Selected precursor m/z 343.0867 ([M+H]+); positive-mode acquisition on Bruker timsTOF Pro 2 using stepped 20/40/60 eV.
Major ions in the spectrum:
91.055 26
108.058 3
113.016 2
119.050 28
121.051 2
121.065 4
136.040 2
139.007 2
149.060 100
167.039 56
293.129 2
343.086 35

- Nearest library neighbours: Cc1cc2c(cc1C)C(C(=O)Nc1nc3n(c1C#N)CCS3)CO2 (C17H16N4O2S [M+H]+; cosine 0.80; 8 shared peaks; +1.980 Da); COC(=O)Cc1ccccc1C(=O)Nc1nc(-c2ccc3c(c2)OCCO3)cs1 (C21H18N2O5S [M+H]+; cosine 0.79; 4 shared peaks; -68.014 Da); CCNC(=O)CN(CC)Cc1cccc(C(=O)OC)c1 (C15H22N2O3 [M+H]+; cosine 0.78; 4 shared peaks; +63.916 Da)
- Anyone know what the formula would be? C16H14N4O3S
- Which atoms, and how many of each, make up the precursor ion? C16H15N4O3S+
- For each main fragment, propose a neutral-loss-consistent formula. 167.039 C6H7N4S+; 149.060 C9H9O2+; 119.050 C8H7O+
- SMILES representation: CC(C(=O)Nc1nc2n(c1C#N)CCS2)c1ccc2c(c1)OCO2
